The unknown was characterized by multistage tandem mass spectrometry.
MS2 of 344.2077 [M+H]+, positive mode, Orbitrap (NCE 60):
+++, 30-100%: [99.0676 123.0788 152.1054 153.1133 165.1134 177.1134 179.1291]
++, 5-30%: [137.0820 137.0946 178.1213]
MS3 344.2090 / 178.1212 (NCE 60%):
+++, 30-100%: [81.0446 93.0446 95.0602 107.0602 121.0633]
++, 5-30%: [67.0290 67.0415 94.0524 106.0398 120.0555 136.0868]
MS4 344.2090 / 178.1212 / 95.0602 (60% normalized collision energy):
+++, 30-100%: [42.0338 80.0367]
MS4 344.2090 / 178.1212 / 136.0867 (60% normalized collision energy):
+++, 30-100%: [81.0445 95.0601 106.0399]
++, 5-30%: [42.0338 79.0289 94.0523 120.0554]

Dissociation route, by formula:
C18H26N5O2+, minus C9H12NO2 gives C9H14N4+, minus C4H7N2 gives C5H7N2+
C18H26N5O2+, minus C9H12NO2 gives C9H14N4+, minus C2H4N gives C7H10N3+
1. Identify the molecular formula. C18H25N5O2
2. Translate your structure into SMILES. Cc1nc(NCCNC(=O)C(C)Oc2ccccc2)cc(N(C)C)n1
